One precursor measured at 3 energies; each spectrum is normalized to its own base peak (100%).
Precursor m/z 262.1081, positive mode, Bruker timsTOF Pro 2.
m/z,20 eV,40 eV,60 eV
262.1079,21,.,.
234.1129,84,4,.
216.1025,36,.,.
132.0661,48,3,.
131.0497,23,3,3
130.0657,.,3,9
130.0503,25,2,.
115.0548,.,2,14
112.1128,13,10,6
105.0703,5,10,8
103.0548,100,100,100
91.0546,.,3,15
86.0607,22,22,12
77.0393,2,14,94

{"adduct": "[M+H]+", "fragments": "234.1129 C13H16NO3+; 216.1025 C13H14NO2+; 132.0661 C5H10NO3+; 131.0497 C9H7O+; 130.0503 C5H8NO3+; 115.0548 C9H7+; 105.0703 C8H9+; 103.0548 C8H7+", "formula": "C14H15NO4", "smiles": "O=C(O)C1COCCN1C(=O)C1Cc2ccccc21"}
